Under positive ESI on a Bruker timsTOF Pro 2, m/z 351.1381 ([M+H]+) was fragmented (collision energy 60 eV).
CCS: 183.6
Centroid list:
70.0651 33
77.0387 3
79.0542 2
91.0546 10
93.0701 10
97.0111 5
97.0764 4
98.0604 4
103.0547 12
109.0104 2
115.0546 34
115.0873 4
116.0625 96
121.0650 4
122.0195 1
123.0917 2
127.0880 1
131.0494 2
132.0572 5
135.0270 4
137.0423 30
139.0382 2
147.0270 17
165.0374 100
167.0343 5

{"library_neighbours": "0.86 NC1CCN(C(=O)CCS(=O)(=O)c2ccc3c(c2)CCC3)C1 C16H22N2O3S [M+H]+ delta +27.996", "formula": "C17H22N2O4S", "fragments": "165.0374 C9H9OS+; 137.0423 C8H9S+; 116.0625 C9H8+; 115.0546 C9H7+; 70.0651 C4H8N+", "smiles": "O=C(CCS(=O)(=O)c1ccc2c(c1)CCC2)NC1CCCNC1=O", "name": "3-(2,3-dihydro-1H-indene-5-sulfonyl)-N-(2-oxopiperidin-3-yl)propanamide"}
